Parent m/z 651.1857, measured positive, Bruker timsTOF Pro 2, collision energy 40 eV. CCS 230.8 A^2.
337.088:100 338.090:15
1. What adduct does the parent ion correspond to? [2M+Na]+
2. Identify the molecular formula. C16H12F2N4O
